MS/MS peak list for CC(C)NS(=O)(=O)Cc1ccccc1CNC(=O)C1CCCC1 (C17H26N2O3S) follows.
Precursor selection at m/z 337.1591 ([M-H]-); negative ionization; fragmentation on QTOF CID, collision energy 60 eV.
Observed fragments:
122.0287|45  121.0172|6  116.0503|16  112.0766|11  105.9970|100  103.0104|8  64.9703|62  63.9622|83
CCS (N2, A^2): 191.6
